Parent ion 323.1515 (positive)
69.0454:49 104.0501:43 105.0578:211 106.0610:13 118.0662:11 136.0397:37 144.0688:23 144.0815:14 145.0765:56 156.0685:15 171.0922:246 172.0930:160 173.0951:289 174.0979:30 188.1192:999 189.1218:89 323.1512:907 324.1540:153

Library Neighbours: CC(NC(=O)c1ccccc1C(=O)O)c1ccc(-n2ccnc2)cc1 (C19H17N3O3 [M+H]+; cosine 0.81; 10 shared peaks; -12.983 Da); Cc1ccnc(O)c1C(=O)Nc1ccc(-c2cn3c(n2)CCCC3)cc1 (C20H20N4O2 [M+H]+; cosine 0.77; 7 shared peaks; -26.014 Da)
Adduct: [M+H]+
Candidate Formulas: C12H24Cl2N6 (+0.8 ppm), C10H20ClFN8O (+3.0 ppm), C18H18N4O2 (+3.9 ppm), C9H21F3N4O5 (-6.8 ppm); 36 CHNOPSFCl formulas within 10 ppm
Formula: C18H18N4O2
Smiles: Cc1ccc(C(=O)NC(C)c2ccc(-n3ccnc3)cc2)c(=O)[nH]1
Instrument: Bruker timsTOF Pro 2
Collision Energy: stepped 20/40/60 eV
Ccs: 190.5
